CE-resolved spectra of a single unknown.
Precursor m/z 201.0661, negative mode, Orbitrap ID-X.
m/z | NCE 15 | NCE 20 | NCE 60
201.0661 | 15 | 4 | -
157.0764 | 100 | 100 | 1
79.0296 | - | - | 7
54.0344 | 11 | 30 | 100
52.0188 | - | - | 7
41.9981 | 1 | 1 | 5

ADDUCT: [M-H]-
FORMULA: C11H10N2O2
SMILES: Cc1c(-c2ccccc2)n[nH]c1C(=O)O
NAME: 4-methyl-3-phenyl-1H-pyrazole-5-carboxylic acid
